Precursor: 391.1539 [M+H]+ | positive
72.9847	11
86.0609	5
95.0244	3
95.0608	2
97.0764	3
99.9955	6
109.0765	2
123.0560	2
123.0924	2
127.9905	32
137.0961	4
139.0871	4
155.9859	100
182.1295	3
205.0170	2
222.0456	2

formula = C19H23ClN4O3
smiles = CCn1cc(C2CN(C(=O)c3cnc(OCC4CC4)c(Cl)c3)CCO2)cn1
instrument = Bruker timsTOF Pro 2
collision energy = 60 eV
ccs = 204.5
